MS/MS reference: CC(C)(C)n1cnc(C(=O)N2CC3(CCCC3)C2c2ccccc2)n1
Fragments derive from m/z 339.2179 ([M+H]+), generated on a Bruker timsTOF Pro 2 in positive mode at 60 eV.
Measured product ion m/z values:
69.008 (6)
91.054 (8) C7H7+
96.020 (100) C3H2N3O+
115.054 (3) C9H7+
117.070 (5) C9H9+
125.046 (8) C4H5N4O+
128.062 (8) C10H8+
129.070 (14) C10H9+
